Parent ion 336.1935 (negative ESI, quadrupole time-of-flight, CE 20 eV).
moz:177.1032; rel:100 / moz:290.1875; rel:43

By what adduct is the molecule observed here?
[M+HCOO]-
Which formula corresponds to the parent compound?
C16H25N3O2
Precursor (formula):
C17H26N3O4-
List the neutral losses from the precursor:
CH2O2 (formic acid from the adduct) to 290.1875
Q: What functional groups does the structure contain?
amide; urea; benzene ring
Inferred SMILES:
CC(C)C(C)NC(=O)NCC(=O)NCCc1ccccc1
Exam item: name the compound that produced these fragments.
2-{[(3-methylbutan-2-yl)carbamoyl]amino}-N-(2-phenylethyl)acetamide
